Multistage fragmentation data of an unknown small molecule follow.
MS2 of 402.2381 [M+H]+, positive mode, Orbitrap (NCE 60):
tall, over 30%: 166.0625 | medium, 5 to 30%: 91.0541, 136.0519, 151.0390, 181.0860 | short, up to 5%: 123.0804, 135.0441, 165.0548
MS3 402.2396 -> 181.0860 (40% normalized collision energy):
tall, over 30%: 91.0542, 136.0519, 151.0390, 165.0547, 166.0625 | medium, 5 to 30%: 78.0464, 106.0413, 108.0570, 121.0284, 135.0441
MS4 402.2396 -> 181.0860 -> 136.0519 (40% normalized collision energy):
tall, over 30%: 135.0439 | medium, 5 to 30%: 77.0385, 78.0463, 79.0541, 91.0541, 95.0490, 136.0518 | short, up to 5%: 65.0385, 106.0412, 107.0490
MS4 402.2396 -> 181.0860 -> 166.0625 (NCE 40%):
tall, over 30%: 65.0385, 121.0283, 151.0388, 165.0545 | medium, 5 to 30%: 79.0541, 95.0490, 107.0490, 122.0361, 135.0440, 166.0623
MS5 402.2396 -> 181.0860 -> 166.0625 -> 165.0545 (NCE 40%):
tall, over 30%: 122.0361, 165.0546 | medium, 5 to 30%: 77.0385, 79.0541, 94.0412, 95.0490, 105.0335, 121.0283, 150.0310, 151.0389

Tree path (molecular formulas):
C22H32N3O4+ -(C12H19N3O)-> C10H13O3+ -(C2H5O)-> C8H8O2+
C22H32N3O4+ -(C12H19N3O)-> C10H13O3+ -(CH3)-> C9H10O3+ -(H)-> C9H9O3+
formula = C22H31N3O4
smiles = COc1ccc(CN2CCN(C(=O)Cn3c(C)ccc3C)CC2)c(OC)c1OC
